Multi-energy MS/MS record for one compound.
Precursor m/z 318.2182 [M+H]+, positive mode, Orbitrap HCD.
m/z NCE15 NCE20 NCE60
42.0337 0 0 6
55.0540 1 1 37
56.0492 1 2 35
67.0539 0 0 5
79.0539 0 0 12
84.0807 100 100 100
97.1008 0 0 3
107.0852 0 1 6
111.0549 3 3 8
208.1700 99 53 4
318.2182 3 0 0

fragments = 208.1700 C13H22NO+; 84.0807 C5H10N+; 79.0539 C6H7+; 56.0492 C3H6N+; 55.0540 C4H7+
formula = C18H27N3O2
smiles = Cc1ccc(OC2CCN(C(=O)CCC3CCCC3)CC2)nn1
